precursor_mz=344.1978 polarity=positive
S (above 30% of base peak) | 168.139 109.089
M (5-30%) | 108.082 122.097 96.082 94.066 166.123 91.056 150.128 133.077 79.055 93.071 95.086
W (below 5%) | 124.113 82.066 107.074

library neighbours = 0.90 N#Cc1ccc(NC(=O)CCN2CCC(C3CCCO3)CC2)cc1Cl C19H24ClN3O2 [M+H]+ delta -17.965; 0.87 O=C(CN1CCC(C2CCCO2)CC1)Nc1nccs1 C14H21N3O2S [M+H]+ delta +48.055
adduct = [M+H]+
candidate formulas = C12H25N9OS (+0.7 ppm), C18H30ClNO3 (-2.6 ppm), C19H25N3O3 (+2.7 ppm), C16H29ClF3NO (+4.5 ppm), C15H29F3NO2P (+5.0 ppm); 40 CHNOPSFCl formulas within 10 ppm
formula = C19H25N3O3
fragments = 168.139 C10H18NO+, 122.097 C8H12N+, 109.089 C7H11N+, 108.082 C7H10N+, 96.082 C6H10N+
rdbe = 9
smiles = O=C1CN(C(=O)CN2CCC(C3CCCO3)CC2)c2ccccc2N1
instrument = Bruker timsTOF Pro 2
collision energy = 60 eV
ccs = 186.1
